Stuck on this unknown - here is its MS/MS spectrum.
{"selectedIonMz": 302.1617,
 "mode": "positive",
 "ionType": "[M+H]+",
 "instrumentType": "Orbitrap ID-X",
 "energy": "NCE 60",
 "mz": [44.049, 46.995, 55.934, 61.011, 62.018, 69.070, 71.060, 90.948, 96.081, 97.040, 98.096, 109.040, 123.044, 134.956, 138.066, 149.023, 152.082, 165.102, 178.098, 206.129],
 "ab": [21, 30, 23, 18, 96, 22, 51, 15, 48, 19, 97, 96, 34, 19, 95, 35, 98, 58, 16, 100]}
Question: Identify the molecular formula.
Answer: C15H19N5O2
Question: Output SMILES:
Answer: Cn1cnc(N2CCC(COc3cnccn3)CC2)cc1=O
